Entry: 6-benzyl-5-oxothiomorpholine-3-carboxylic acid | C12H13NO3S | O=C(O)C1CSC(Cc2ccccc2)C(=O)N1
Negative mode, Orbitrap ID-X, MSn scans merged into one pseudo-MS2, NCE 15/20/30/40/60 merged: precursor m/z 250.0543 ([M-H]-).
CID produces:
#M/Z	Abundance (%)
172.0764	100
72.9752	52
145.0657	44
206.0639	44
41.9983	42
115.0096	35
250.0535	26
117.0709	25
103.0552	15
60.9752	11
40.0191	10
81.0219	9
157.0530	8
71.9673	5
41.0031	5
170.0608	5
130.0422	4
94.0297	3
144.0817	3
68.0140	2
